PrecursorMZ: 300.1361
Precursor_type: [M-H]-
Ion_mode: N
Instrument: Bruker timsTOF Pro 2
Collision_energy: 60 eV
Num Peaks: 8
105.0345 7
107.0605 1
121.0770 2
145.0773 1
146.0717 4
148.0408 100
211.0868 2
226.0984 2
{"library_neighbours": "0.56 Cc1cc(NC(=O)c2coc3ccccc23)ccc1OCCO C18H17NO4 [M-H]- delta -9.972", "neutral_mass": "301.1426", "candidate_formulas": "C16H19N3O3 (+2.4 ppm), C14H24NO4P (-3.0 ppm), C10H21F2N3O5 (-5.1 ppm), C9H16FN9O2 (+7.6 ppm); 30 CHNOPSFCl formulas within 10 ppm", "formula": "C16H19N3O3", "fragments": "148.0408 C8H6NO2-; 105.0345 C7H5O-", "smiles": "Cc1cc(NC(=O)c2cc(C)nc(C)n2)cc(OCCO)c1", "name": "N-[3-(2-hydroxyethoxy)-5-methylphenyl]-2,6-dimethylpyrimidine-4-carboxamide"}
